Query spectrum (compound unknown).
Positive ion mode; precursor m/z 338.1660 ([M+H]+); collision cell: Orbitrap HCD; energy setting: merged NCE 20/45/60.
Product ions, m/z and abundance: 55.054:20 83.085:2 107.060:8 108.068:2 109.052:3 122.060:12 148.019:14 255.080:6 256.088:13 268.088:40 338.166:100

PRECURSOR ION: C20H21FN3O+
FORMULA: C20H20FN3O
SMILES: N1(c2ccc(NC(=O)c3ccc(C#N)cc3F)cc2)CCCCC1C
